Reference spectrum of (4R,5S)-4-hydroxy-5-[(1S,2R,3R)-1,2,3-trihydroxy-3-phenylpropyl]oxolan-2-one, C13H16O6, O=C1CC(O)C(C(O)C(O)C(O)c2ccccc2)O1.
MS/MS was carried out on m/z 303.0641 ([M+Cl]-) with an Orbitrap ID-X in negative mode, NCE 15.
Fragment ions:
[59.0137] 100 C2H3O2-
[81.0345] 3 C5H5O-
[83.0138] 7 C4H3O2-
[125.0244] 97 C6H5O3-
[165.0556] 29 C9H9O3-
[249.0757] 11 C13H13O5-
[267.0861] 23 C13H15O6-
[303.0624] 33
